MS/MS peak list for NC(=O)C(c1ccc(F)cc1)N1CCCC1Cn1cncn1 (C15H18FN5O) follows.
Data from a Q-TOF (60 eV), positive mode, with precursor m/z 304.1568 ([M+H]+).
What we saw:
[
77.0385:5
82.0649:3
84.0807:23
95.0297:4
97.0451:71
109.0446:27
122.0402:7
122.0515:2
124.0561:100
127.0523:2
133.0454:2
136.0551:4
148.0559:14
188.0891:3
190.1041:6
]
